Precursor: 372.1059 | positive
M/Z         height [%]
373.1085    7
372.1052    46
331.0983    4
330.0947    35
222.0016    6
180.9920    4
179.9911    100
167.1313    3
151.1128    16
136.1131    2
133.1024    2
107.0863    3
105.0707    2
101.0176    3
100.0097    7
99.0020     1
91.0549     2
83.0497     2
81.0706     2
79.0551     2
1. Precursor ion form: [M+H]+
2. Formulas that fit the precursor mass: C15H21N3O4S2 (+3.4 ppm), C16H20ClFN3O2P (+5.5 ppm), C10H21F3NO8P (+7.9 ppm); 115 CHNOPSFCl formulas within 10 ppm
3. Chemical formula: C15H21N3O4S2
4. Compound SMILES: CC(=O)Nc1ncc(S(=O)(=O)NC2C3CCOC3C23CCCC3)s1
5. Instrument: Bruker timsTOF Pro 2
6. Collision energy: 20/40/60 eV combined
7. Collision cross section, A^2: 187.9
